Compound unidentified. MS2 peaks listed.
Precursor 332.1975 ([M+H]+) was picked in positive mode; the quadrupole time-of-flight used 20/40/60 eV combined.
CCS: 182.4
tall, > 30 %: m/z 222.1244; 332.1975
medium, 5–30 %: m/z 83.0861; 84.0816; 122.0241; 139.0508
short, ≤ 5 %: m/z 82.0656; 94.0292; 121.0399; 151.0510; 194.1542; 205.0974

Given [M+H]+, one obtains M = 332.1975 - 1.0073 = 331.1902 Da.
My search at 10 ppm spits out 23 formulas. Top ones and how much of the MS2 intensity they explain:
C18H25N3O3 +1.9 ppm, 100%
C13H26ClN7O +4.5 ppm, 99%
C12H26N7O2P +5.0 ppm, 99%
C11H22FN9O2 +6.6 ppm, 99%
best_formula=C18H25N3O3 ppm_error=+1.9 rdbe=8
Key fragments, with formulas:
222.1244 C11H16N3O2+, loss of C7H10O
139.0508 C6H7N2O2+, loss of C12H19NO
122.0241 C6H4NO2+, loss of C12H22N2O
84.0816 C5H10N+, loss of C13H16N2O3; tetrahydropyridinium (piperidine type)
83.0861 C6H11+, loss of C12H15N3O3
Q: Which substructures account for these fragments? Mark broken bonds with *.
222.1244 *N1CCC(NC(=O)c2cccnc2O)CC1
139.0508 *NC(=O)c1cccnc1O
122.0241 *C(=O)c1cccnc1O
84.0816 *C1CCN(*)CC1
Compound: O=C(NC1CCN(C(=O)C2CCCCC2)CC1)c1cccnc1O; Formula: C18H25N3O3
